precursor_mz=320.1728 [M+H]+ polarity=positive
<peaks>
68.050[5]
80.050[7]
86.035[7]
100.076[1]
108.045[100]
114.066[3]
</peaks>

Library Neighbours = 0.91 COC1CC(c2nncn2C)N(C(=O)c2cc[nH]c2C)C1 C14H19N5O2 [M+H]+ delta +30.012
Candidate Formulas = C13H26N3O4P (-1.8 ppm), C15H21N5O3 (+3.4 ppm), C13H23F2N5S (+4.1 ppm), C14H25NO7 (+7.6 ppm); 21 CHNOPSFCl formulas within 10 ppm
Formula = C15H21N5O3
Smiles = O=c1[nH]nc(C2CC(OC)CN2C(=O)c2cc[nH]c2C)n1CC
Instrument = Bruker timsTOF Pro 2
Collision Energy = 60 eV
Ccs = 173.8
